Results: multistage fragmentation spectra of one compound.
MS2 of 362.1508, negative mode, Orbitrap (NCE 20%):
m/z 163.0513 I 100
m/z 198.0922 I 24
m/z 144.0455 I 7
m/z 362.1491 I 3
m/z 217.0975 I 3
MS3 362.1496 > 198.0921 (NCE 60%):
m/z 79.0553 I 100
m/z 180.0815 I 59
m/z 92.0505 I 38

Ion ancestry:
C21H20N3O3- -(C8H8N2O2)-> C13H12NO-
adduct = [M-H]-
formula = C21H21N3O3
smiles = CC1(C)C=CN2C(=O)C3=CCCN3C(=O)C2CC12Nc1ccccc1C2=O
name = Austamide
main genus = Aspergillus
